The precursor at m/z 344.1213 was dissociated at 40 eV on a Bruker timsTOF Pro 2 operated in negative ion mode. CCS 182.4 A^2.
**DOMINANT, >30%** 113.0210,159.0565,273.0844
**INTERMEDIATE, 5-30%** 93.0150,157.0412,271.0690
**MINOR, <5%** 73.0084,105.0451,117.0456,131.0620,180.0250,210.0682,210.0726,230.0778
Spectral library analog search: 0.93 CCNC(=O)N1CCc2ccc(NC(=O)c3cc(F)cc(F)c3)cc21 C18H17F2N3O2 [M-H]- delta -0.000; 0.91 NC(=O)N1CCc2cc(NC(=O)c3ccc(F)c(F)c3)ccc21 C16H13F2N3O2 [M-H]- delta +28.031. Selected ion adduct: [M-H]-. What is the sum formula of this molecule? C18H17F2N3O2. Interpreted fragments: 273.0844 C15H11F2N2O-; 271.0690 C15H9F2N2O-; 159.0565 C9H7N2O-; 157.0412 C9H5N2O-; 113.0210 C6H3F2-. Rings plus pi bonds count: 11. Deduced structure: CCNC(=O)N1CCc2ccc(NC(=O)c3ccc(F)c(F)c3)cc21.
